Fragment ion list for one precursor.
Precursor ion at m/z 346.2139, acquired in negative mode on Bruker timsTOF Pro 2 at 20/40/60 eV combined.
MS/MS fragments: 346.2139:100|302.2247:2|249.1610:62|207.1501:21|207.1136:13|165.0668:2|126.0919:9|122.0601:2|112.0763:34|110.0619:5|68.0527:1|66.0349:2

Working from [M-H]-: M = 346.2139 + 1.0073 = 347.2212 Da.
Formula: C19H29N3O3, +0.8 ppm, RDBE 7 (one of 19 candidates at 10 ppm).
What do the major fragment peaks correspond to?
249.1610 C14H21N2O2-, loss of C5H7NO
207.1501 C12H19N2O-, loss of C7H9NO2
207.1136 C11H15N2O2-, loss of C8H13NO
126.0919 C7H12NO-, loss of C12H16N2O2
112.0763 C6H10NO-, loss of C13H18N2O2
110.0619 C6H8NO-, loss of C13H20N2O2
These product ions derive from CC(C)(C(=C)C)C(=O)N1CC2C(C1)C2NC(=O)CC(=O)NCC1CC1, molecular formula C19H29N3O3.
